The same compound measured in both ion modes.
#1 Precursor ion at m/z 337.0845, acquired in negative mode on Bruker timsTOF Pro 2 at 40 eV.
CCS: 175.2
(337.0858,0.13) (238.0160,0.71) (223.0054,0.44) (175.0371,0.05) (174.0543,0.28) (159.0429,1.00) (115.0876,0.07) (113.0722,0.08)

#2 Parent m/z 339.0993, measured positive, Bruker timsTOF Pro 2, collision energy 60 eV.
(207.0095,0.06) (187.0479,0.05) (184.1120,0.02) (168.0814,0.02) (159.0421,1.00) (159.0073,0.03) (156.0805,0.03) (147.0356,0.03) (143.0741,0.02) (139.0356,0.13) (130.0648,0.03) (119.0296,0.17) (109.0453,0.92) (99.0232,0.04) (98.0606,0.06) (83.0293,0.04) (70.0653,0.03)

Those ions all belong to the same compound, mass 338.0918 from 337.0845 as [M-H]-; 338.0920 from 339.0993 as [M+H]+.
formula: C13H17F3N2O3S
fragments: from the [M-H]- precursor, 238.0160 C8H7F3NO2S-; 223.0054 C8H6F3O2S-; 159.0429 C8H6F3-; 115.0876 C5H11N2O-; 113.0722 C5H9N2O-
smiles: Cc1ccc(S(=O)(=O)NCC(=O)NC(C)C)cc1C(F)(F)F
name: 2-[4-methyl-3-(trifluoromethyl)benzenesulfonamido]-N-(propan-2-yl)acetamide
